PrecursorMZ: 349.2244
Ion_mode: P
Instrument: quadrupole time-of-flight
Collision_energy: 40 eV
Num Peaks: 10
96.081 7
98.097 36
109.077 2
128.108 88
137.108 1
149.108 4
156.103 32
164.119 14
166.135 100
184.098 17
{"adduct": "[M+H]+", "candidate_formulas": "C17H33ClN2O3 (-2.4 ppm), C18H28N4O3 (+2.8 ppm), C16H25FN8 (-4.3 ppm); 21 CHNOPSFCl formulas within 10 ppm", "formula": "C18H28N4O3", "fragments": "166.135 C9H16N3+, 128.108 C7H14NO+, 98.097 C6H12N+", "smiles": "COC1CCCCN(CC(=O)N2CCC(c3cc(C)n[nH]3)CC2)C1=O"}
